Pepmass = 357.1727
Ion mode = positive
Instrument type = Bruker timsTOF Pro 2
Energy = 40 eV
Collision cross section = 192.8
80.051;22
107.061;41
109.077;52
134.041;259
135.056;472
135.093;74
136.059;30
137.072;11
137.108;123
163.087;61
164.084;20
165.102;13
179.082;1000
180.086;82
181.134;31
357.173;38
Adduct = [M+H]+
Neutral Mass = 356.1649
Formula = C19H21FN4O2
Smiles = CCn1nc2c(c1C(=O)NCc1ccc(C#N)cc1F)CC(C)OC2C
